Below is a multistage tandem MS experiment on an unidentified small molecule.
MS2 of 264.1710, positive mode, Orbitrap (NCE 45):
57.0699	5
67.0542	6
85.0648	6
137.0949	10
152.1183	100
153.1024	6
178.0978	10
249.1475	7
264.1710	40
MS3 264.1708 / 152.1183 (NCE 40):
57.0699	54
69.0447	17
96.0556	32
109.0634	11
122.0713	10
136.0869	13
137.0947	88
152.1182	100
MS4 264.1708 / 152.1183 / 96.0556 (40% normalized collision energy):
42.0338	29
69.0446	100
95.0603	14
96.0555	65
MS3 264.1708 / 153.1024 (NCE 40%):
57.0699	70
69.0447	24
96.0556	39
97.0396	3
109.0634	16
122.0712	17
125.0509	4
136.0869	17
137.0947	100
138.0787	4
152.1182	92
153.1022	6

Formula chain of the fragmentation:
C14H22N3O2+, minus C6H8O2 gives C8H14N3+, minus C4H8 gives C4H6N3+
Adduct:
[M+H]+
Q: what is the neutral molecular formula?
C14H21N3O2
Molecular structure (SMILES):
CC(C)(C)c1ncc(NC(=O)C2CCOCC2)cn1
